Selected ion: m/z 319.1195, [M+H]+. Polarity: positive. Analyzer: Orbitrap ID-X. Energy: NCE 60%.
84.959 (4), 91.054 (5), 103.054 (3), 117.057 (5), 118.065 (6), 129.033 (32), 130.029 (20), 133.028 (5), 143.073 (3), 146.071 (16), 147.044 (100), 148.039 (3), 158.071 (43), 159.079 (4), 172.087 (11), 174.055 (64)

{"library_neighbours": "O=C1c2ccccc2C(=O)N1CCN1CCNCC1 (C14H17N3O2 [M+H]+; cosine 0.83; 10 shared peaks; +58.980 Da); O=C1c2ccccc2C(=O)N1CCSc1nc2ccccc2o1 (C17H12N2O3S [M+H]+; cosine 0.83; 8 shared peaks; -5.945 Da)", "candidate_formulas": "C18H14N4O2 (+1.7 ppm), C7H17ClF2N8O2 (-2.8 ppm), C8H21ClFN6O2P (-4.4 ppm), C13H15ClN8 (+4.4 ppm), C14H22O6S (-4.7 ppm); 33 CHNOPSFCl formulas within 5 ppm", "formula": "C18H14N4O2", "smiles": "O=C1c2ccccc2C(=O)N1CCn1ccc(-c2cccnc2)n1"}
